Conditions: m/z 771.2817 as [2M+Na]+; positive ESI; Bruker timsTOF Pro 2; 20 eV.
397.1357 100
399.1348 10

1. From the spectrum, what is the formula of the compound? C20H23FN2O2S
2. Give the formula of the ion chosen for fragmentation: C40H46F2N4NaO4S2+
3. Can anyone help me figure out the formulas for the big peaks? 397.1357 C20H23FN2NaO2S+
